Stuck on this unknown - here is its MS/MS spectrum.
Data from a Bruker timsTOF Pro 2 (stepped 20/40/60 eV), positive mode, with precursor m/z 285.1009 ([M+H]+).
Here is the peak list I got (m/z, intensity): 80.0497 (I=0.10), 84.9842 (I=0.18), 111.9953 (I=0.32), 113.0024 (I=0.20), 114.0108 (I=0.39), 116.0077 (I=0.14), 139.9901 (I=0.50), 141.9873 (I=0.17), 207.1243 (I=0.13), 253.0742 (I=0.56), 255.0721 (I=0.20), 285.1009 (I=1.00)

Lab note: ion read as [M+H]+, so M = 285.1009 - 1.0073 = 284.0936 Da.
Mass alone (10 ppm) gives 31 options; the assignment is C13H17ClN2O3, error +3.0 ppm, RDBE 6.
Assigned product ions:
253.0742 C12H14ClN2O2+, loss of methanol (CH4O)
139.9901 C6H3ClNO+, loss of C7H15NO2
114.0108 C5H5ClN+, loss of C8H13NO3
111.9953 C5H3ClN+, loss of C8H15NO3
80.0497 C5H6N+, loss of C8H12ClNO3
Fragments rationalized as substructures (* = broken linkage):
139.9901 *C(=O)c1ccncc1Cl
114.0108 *c1ccncc1Cl
111.9953 *c1ccncc1Cl
80.0497 *c1ccncc1*
Identity: 3-chloro-4-[(2S,4R)-4-methoxy-2-(methoxymethyl)pyrrolidine-1-carbonyl]pyridine, C13H17ClN2O3, structure COCC1CC(OC)CN1C(=O)c1ccncc1Cl.
